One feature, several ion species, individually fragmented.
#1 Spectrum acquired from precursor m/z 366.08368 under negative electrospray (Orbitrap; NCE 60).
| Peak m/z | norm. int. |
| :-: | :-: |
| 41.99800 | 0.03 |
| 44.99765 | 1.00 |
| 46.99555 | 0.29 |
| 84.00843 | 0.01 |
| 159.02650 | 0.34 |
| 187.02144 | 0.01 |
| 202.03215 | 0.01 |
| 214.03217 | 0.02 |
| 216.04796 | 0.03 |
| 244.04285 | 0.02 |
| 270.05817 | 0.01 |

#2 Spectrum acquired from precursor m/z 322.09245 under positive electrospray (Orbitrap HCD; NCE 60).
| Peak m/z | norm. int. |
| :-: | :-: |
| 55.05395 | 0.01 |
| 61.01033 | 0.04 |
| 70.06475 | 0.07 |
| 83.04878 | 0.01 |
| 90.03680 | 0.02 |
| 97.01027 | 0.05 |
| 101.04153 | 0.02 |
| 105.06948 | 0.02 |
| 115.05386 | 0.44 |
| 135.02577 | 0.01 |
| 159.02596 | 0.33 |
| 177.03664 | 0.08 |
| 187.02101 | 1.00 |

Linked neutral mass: 321.0855 from 366.08368 as [M+HCOO]-, 321.0852 from 322.09245 as [M+H]+
FORMULA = C16H19NO2S2
FRAGMENTS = from the [M+HCOO]- precursor, 216.04796 C12H10NOS-, 46.99555 CH3S-
NAME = N-[2-hydroxy-4-(methylsulfanyl)butyl]-4-(thiophen-3-yl)benzamide
SMILES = CSCCC(O)CNC(=O)c1ccc(-c2ccsc2)cc1
